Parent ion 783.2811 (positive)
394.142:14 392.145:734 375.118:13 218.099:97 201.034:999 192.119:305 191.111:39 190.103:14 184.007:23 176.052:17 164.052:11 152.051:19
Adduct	[2M+H]+
Formula	C19H22FN3O3S
Smiles	Cc1[nH]c(C(=O)N2CC3(CCCC3)c3cccc(F)c32)c(C)c1S(N)(=O)=O
Instrument	Bruker timsTOF Pro 2
Collision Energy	60 eV
Ccs	261.6
